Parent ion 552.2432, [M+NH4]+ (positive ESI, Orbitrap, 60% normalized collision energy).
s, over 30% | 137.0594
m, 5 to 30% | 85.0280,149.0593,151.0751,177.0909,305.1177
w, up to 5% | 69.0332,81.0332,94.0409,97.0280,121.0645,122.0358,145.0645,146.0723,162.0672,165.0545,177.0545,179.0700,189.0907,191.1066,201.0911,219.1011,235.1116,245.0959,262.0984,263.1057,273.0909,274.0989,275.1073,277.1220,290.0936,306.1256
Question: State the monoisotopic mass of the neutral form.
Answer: 534.2101
Question: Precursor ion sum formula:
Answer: C27H38NO11+
Question: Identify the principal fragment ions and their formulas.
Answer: 177.0909 C11H13O2+, 151.0751 C9H11O2+, 137.0594 C8H9O2+
Question: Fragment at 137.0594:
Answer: C8H9O2+
Question: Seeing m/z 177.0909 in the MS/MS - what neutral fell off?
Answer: C16H25NO9
Question: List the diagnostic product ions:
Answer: 121.0645 = methoxybenzyl
Question: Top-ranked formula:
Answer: C27H34O11
Question: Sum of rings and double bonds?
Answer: 11
Question: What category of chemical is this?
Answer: Lignans, neolignans and related compounds > Lignan glycosides
Question: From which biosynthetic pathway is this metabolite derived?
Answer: Shikimates and Phenylpropanoids > Lignans > Dibenzylbutyrolactone lignans
Question: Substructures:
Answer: lactone, alcohol, methoxy, glycoside, benzene ring
Question: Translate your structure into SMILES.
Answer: COc1ccc(CC2C(=O)OCC2Cc2ccc(OC3OC(CO)C(O)C(O)C3O)c(OC)c2)cc1OC
Question: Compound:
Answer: Styraxlignolide f
